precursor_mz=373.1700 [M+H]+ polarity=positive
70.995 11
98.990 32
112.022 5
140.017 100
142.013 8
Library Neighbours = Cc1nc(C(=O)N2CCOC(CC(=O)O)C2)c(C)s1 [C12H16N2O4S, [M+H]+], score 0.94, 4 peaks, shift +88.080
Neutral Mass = 372.1620
Formula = C19H24N4O2S
Fragments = 140.017 C6H6NOS+, 112.022 C5H6NS+
Smiles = CC(=O)N1CCN(Cc2ccc(NC(=O)c3nc(C)sc3C)cc2)CC1
Instrument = Bruker timsTOF Pro 2
Collision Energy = 60 eV
Ccs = 185.8
